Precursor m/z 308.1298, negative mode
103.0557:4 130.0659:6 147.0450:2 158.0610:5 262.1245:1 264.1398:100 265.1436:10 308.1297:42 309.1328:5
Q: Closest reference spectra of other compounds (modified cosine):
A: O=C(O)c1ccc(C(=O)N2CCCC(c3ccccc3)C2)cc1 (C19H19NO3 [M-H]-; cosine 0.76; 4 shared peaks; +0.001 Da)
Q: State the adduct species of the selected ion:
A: [M-H]-
Q: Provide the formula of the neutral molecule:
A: C19H19NO3
Q: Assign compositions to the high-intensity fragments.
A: 264.1398 C18H18NO-, 158.0610 C10H8NO-, 130.0659 C9H8N-
Q: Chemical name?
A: 2-(2-ethylbenzoyl)-1,2,3,4-tetrahydroisoquinoline-8-carboxylic acid
Q: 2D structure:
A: CCc1ccccc1C(=O)N1CCc2cccc(C(=O)O)c2C1
Q: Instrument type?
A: Bruker timsTOF Pro 2
Q: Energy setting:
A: stepped 20/40/60 eV
Q: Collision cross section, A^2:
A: 175.9
